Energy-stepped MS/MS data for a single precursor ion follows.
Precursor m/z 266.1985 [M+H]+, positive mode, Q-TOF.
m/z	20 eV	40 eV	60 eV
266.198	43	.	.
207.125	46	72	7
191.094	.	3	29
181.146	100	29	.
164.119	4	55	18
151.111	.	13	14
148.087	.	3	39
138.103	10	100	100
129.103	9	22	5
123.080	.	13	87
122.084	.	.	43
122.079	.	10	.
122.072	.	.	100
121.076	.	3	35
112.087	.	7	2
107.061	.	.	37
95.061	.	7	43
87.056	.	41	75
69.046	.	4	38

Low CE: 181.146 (C9H17N4+) most intense. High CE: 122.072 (C6H8N3+) most intense.
1. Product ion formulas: 207.125 C10H15N4O+, 191.094 C9H11N4O+, 181.146 C9H17N4+, 164.119 C9H14N3+, 148.087 C8H10N3+, 138.103 C7H12N3+, 129.103 C6H13N2O+, 122.084 C7H10N2+
2. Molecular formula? C13H23N5O
3. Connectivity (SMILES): CC(C)NC(=O)NCCNc1ccnc(C(C)C)n1
4. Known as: 3-(propan-2-yl)-1-(2-{[2-(propan-2-yl)pyrimidin-4-yl]amino}ethyl)urea
